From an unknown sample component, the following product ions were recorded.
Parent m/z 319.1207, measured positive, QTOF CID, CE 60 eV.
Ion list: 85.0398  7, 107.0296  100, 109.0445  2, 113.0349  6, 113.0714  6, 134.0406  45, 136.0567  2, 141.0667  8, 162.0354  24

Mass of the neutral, [M+H]+ basis: 319.1207 - 1.0073 = 318.1134 Da
Mass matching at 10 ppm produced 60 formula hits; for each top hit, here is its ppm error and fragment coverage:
C12H16F2N4O4 -1.7 ppm, 88%
C15H15FN4O3 +1.9 ppm, 100%
C13H20FN2O4P -3.3 ppm, 88%
C9H16FN8O2P +5.1 ppm, 100%
C13H12F2N8 -5.9 ppm, 93%
Tie-break: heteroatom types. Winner C15H15FN4O3 (+1.9 ppm, RDBE 10); runner-up C9H16FN8O2P needs more element kinds.
Formulas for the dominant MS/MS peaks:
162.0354 C9H5FNO+, loss of C6H11N3O2
134.0406 C8H5FN+, loss of C7H11N3O3
113.0714 C5H9N2O+, loss of C10H7FN2O2
113.0349 C4H5N2O2+, loss of C11H11FN2O
85.0398 C3H5N2O+, loss of C12H11FN2O2
These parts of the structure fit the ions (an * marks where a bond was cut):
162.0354 *C(=O)c1cc2c(F)cccc2[nH]1
134.0406 *c1cc2c(F)cccc2[nH]1
113.0349 *CN1C(=O)CNC1=O
Answer: N-[3-(2,5-dioxoimidazolidin-1-yl)propyl]-4-fluoro-1H-indole-2-carboxamide; C15H15FN4O3; O=C(NCCCN1C(=O)CNC1=O)c1cc2c(F)cccc2[nH]1
